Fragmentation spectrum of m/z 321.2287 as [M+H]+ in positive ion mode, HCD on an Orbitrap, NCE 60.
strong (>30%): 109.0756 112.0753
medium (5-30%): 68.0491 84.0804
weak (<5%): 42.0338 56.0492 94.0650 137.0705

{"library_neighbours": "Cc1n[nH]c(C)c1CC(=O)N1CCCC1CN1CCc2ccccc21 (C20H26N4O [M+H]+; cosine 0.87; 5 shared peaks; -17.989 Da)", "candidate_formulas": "C17H28N4O2 (+0.6 ppm), C12H29ClN8 (+3.3 ppm), C15H33N2O3P (-4.5 ppm); 7 CHNOPSFCl formulas within 5 ppm", "formula": "C17H28N4O2", "fragments": "112.0753 C6H10NO+; 109.0756 C6H9N2+; 94.0650 C6H8N+; 84.0804 C5H10N+; 68.0491 C4H6N+", "diagnostic_ions": "84.0804 = tetrahydropyridinium (piperidine type)", "smiles": "Cc1n[nH]c(C)c1CC(=O)N1CCC(C(=O)NCC(C)C)CC1"}
